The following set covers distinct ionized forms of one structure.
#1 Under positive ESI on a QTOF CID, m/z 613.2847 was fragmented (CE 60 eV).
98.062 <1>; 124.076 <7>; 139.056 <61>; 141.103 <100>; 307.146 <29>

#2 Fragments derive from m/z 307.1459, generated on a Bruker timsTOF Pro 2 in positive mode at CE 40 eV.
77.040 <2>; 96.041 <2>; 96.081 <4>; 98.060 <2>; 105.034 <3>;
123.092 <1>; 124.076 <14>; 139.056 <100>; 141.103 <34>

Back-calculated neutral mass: 306.1387 from 613.2847 as [2M+H]+; 306.1386 from 307.1459 as [M+H]+.
{"formula": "C16H19FN2O3", "fragments": "from the [2M+H]+ precursor, 307.146 C16H20FN2O3+; 141.103 C7H13N2O+; 139.056 C8H8FO+; 124.076 C7H10NO+", "smiles": "COc1ccc(CC(=O)N2CCCC3C(=O)NCC32)cc1F"}
